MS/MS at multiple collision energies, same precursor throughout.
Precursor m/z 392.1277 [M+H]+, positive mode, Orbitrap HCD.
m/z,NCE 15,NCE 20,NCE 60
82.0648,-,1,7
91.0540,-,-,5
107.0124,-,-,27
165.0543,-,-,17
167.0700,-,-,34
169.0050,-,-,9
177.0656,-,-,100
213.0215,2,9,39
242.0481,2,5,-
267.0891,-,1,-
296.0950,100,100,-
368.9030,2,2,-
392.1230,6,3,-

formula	C18H21N3O5S
smiles	C1COc2ccc(S(=O)(=O)N3CCCC(Oc4cnccn4)C3)cc2OC1
